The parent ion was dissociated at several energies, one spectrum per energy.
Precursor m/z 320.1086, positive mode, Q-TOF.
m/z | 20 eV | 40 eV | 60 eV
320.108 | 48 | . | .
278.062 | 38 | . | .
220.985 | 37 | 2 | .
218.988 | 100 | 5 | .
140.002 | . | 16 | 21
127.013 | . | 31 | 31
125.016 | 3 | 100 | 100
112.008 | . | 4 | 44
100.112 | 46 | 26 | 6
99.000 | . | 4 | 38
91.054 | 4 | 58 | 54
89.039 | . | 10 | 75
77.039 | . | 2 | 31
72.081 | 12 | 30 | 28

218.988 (C8H8ClO3S+) is most intense at low collision energy but is overtaken by 125.016 (C7H6Cl+) at high collision energy.
Which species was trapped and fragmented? [M+H]+
Top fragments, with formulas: 278.062 C11H17ClNO3S+, 218.988 C8H8ClO3S+, 140.002 C7H5ClO+, 125.016 C7H6Cl+, 100.112 C6H14N+, 91.054 C7H7+, 89.039 C7H5+, 77.039 C6H5+
Which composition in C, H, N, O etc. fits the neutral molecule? C14H22ClNO3S
Give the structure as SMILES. CCCN(CCC)S(=O)(=O)c1cc(Cl)c(C)cc1OC
